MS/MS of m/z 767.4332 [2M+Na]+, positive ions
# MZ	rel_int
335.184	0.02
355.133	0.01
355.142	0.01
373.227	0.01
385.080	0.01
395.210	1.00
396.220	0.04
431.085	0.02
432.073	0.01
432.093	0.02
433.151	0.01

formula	C22H29FN2O2
smiles	O=C(NC1CCC(=O)NC12CCC2)C1(Cc2cccc(F)c2)CCCCC1
name	1-[(3-fluorophenyl)methyl]-N-{6-oxo-5-azaspiro[3.5]nonan-9-yl}cyclohexane-1-carboxamide
instrument	Bruker timsTOF Pro 2
collision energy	40 eV
ccs	270.1
